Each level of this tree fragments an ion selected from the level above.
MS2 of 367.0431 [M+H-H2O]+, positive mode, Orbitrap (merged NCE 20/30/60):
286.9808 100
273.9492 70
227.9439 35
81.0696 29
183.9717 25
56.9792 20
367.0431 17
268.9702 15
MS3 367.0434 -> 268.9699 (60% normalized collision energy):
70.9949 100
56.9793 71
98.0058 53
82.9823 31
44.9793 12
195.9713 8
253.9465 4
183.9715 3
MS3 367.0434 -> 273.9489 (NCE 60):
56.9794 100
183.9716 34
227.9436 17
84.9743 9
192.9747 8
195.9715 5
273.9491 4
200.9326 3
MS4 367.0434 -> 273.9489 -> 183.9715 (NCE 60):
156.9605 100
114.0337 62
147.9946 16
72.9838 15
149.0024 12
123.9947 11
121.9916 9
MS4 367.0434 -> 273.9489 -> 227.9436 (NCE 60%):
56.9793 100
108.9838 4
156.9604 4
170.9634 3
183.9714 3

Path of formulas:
C17H17Cl2N2OS+ -(C6H10O)-> C11H7Cl2N2S+
1. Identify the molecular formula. C17H18Cl2N2O2S
2. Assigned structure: CN(CC1(O)CCCC1)C(=O)c1csc(-c2ccc(Cl)cc2Cl)n1
